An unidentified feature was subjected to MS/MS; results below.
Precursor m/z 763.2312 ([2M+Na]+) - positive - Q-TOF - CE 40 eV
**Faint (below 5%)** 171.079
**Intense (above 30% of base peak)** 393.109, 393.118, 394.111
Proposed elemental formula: C17H18N6O2S
Assigned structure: COc1ccc(Nc2nc(C(=O)NC3CCCn4ncnc43)cs2)cc1
What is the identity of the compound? 2-[(4-methoxyphenyl)amino]-N-{5H,6H,7H,8H-[1,2,4]triazolo[1,5-a]pyridin-8-yl}-1,3-thiazole-4-carboxamide
